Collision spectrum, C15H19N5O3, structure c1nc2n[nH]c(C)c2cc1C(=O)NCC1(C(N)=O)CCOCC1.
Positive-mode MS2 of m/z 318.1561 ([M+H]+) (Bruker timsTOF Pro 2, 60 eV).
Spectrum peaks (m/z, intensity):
over 30%	132.0561, 133.0637, 160.0510
5 to 30%	78.0347, 105.0452, 106.0432, 106.0656, 162.0667, 189.0777
up to 5%	77.0394, 93.0452, 104.0500, 146.0719
CCS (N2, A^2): 180.4
